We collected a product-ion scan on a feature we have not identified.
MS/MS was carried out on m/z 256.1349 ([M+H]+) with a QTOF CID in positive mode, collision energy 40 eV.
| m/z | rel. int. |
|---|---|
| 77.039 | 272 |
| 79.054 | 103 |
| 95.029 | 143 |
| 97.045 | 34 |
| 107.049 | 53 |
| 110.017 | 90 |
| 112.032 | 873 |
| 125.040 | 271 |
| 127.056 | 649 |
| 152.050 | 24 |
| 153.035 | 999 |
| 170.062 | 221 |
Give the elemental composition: C13H18FNO3. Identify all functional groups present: amide; alcohol; methoxy; benzene ring; aryl fluoride. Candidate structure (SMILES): c1(C(=O)NC(C)(CC)CO)cccc(OC)c1F. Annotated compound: 2-fluoro-N-(1-hydroxy-2-methylbutan-2-yl)-3-methoxybenzamide.
